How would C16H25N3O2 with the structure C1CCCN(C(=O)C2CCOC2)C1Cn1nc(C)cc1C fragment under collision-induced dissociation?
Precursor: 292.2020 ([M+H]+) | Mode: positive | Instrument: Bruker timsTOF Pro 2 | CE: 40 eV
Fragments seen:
+++ [over 30%]: 196.1341 [C11H18NO2+] | ++ [5 to 30%]: 98.0968 [C6H12N+], 166.1233 [C10H16NO+]
CCS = 167.5
